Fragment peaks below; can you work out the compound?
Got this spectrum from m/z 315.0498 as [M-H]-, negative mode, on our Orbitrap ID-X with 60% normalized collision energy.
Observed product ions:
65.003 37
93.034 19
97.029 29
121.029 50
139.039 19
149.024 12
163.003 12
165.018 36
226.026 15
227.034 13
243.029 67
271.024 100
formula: C16H12O7
smiles: COc1cc(O)cc2oc(-c3ccc(O)c(O)c3)c(O)c(=O)c12
name: Azaleatin
